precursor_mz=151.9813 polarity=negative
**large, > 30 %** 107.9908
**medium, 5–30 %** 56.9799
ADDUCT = [M-H]-
FORMULA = C6H3NO2S
FRAGMENTS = 107.9908 C5H2NS-
INSTRUMENT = Orbitrap ID-X
COLLISION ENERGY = NCE 20
